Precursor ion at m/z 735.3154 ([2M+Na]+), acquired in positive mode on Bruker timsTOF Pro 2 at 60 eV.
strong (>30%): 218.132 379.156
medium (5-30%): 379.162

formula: C19H21FN4O2
precursor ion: C38H42F2N8NaO4+
